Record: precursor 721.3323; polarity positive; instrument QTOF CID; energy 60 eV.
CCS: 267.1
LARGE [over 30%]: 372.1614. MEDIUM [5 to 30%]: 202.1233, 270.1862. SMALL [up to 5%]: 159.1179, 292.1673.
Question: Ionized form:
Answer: [2M+Na]+
Question: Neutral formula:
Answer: C19H27NO3S
Question: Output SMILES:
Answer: S(C)(=O)(=O)CC1(CC(=O)N2CCC(c3ccccc3C)CC2)CC1
